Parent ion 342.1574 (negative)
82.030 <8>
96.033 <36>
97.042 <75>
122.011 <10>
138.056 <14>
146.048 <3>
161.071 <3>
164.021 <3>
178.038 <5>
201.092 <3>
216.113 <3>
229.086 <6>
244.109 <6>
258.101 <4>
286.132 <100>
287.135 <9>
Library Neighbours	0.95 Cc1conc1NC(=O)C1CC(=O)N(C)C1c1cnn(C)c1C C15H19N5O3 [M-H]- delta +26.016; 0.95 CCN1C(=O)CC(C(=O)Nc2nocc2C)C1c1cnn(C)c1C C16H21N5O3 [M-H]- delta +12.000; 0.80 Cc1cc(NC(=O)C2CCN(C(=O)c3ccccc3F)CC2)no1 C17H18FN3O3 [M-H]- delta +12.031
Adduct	[M-H]-
Candidate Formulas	C17H21N5O3 (+0.7 ppm), C14H27F2NO4S (+5.2 ppm), C11H23F2N5O5 (-6.0 ppm), C10H26FN7OS2 (+6.6 ppm); 43 CHNOPSFCl formulas within 10 ppm
Formula	C17H21N5O3
Fragments	286.132 C14H16N5O2-, 258.101 C12H12N5O2-, 244.109 C13H14N3O2-, 216.113 C12H14N3O-, 161.071 C9H9N2O-, 138.056 C7H8NO2-, 97.042 C4H5N2O-, 82.030 C4H4NO-
Smiles	Cc1conc1NC(=O)C1CC(=O)N(C2CC2)C1c1cnn(C)c1C
Instrument	Bruker timsTOF Pro 2
Collision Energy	40 eV
Ccs	184.4
